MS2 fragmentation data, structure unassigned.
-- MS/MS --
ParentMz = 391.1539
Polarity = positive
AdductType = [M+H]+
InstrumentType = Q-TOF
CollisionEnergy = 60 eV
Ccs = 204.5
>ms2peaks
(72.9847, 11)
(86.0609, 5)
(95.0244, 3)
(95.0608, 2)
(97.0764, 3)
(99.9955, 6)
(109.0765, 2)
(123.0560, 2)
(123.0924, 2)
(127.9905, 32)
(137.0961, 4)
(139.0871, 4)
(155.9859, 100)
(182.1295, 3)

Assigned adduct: [M+H]+. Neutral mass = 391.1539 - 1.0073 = 390.1466 Da.
Formula: C19H23ClN4O3, +1.9 ppm, RDBE 10 (one of 135 candidates at 10 ppm).
Reading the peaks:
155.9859 C6H3ClNO2+, loss of C13H21N3O
139.0871 C7H11N2O+, loss of C12H13ClN2O2
127.9905 C5H3ClNO+, loss of C14H21N3O2
99.9955 C4H3ClN+, loss of C15H21N3O3
86.0609 C4H8NO+, loss of C15H16ClN3O2
The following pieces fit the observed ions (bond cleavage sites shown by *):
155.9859 *Oc1ncc(C(*)=O)cc1Cl
127.9905 *Oc1ncc(*)cc1Cl
86.0609 *C1CN(*)CCO1
Match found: C19H23ClN4O3 / CCn1cc(C2CN(C(=O)c3cnc(OCC4CC4)c(Cl)c3)CCO2)cn1
